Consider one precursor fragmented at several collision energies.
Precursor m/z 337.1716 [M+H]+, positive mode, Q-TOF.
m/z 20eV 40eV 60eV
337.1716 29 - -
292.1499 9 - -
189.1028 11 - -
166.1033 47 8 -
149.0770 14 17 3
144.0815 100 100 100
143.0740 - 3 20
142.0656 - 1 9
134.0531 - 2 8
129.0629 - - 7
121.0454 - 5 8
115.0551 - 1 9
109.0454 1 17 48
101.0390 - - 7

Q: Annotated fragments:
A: 189.1028 C11H13N2O+; 166.1033 C10H13FN+; 149.0770 C10H10F+; 109.0454 C7H6F+
Q: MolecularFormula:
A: C21H21FN2O
Q: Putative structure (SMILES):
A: Cc1ccc2c(CC(=O)NCC3(c4cccc(F)c4)CC3)c[nH]c2c1
